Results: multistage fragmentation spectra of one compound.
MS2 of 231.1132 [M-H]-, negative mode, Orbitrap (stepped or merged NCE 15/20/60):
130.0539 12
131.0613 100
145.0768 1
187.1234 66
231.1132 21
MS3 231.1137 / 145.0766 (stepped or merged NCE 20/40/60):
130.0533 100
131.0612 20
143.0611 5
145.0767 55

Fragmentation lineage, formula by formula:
C13H15N2O2-, minus C4H6O2 gives C9H9N2-
1. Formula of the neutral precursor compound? C13H16N2O2
2. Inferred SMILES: Cc1nc2ccccc2n1C(C(=O)O)C(C)C
